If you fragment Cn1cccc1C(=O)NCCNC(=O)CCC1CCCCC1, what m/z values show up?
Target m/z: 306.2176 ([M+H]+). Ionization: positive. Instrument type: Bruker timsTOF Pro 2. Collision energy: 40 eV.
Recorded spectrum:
| m/z | rel. int. | ion |
|---|---|---|
| 108.0446 | 999 | C6H6NO+ |
| 151.0869 | 90 | C8H11N2O+ |
| 87.0554 | 71 | C3H7N2O+ |
| 121.1013 | 60 | C9H13+ |
| 80.0495 | 59 | C5H6N+ |
| 181.1701 | 45 | C11H21N2+ |
| 182.1550 | 33 | C11H20NO+ |
| 93.0700 | 31 | C7H9+ |
| 82.0652 | 21 | C5H8N+ |
| 79.0543 | 20 | C6H7+ |
